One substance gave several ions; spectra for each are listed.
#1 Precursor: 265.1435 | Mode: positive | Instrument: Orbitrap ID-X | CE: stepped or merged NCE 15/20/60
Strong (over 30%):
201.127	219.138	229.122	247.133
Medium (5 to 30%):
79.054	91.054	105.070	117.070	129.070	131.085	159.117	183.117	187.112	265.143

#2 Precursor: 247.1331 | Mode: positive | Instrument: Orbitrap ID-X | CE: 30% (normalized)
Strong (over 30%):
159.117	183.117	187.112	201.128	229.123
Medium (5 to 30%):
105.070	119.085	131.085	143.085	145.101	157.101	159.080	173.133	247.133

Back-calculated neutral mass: 282.1468 from 265.1435 as [M+H-H2O]+; 282.1470 from 247.1331 as [M+H-2H2O]+.
Formula	C15H22O5
Fragments	from the [M+H-H2O]+ precursor, 247.133 C15H19O3+, 229.122 C15H17O2+, 219.138 C14H19O2+, 201.127 C14H17O+, 91.054 C7H7+
Class	Lipids and lipid-like molecules > Prenol lipids > Terpene lactones
Smiles	C=C1C(=O)OC2C1CCC(C)C(CCC(=O)O)C2(C)O
